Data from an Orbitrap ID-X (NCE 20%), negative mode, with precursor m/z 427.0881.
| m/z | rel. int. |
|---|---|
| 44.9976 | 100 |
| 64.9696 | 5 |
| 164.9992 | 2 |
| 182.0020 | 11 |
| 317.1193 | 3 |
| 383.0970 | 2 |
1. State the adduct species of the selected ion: [M+HCOO]-
2. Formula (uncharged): C19H15FN4O2S
3. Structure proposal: C(c1ccccc1)N(c1cccc(F)c1)S(=O)(=O)c1ccc2nncn2c1
4. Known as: N-BENZYL-N-(3-FLUOROPHENYL)-[1,2,4]TRIAZOLO[4,3-A]PYRIDINE-6-SULFONAMIDE
